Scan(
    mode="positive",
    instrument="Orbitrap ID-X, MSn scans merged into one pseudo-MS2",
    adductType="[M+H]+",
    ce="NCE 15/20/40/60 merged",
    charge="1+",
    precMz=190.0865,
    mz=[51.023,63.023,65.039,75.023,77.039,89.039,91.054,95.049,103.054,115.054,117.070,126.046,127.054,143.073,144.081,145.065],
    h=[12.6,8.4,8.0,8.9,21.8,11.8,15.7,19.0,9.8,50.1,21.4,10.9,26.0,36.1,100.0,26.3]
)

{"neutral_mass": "189.0790", "precursor_ion": "C11H12NO2+", "fragments": "145.065 C10H9O+; 144.081 C10H10N+; 143.073 C10H9N+; 127.054 C10H7+; 115.054 C9H7+", "neutral_losses": "CH2O2 (formic acid (or H2O + CO)) to 144.081, C2H5NO2 (glycine) to 115.054", "diagnostic_ions": "91.054 = benzyl/tropylium; 77.039 = phenyl", "formula": "C11H11NO2", "rdbe": "7", "groups": "carboxylic acid, primary amine, benzene ring, alkyne", "smiles": "C#Cc1ccc(CC(N)C(=O)O)cc1"}
